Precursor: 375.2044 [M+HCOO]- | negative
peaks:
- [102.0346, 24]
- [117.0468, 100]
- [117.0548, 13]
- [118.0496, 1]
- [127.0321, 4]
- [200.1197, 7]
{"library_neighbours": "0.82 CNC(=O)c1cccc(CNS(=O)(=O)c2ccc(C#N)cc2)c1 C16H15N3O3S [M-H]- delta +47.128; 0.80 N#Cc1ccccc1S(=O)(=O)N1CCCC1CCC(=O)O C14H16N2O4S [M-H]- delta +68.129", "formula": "C18H26N4O2", "precursor_ion": "C19H27N4O4-", "rdbe": "8", "groups": "alcohol, aniline nitrogen, nitrile, urea, benzene ring, piperidine", "smiles": "CC(C)C(CO)NC(=O)NC1CCCN(c2ccccc2C#N)C1", "instrument": "Bruker timsTOF Pro 2", "collision_energy": "60 eV", "ccs": "195.2"}
